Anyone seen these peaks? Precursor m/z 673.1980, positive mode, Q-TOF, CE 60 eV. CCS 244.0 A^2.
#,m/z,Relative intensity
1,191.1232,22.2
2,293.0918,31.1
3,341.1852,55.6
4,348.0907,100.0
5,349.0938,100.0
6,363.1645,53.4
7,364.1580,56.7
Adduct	[2M+Na]+
Formula	C15H14F3N3O2
Rdbe	9
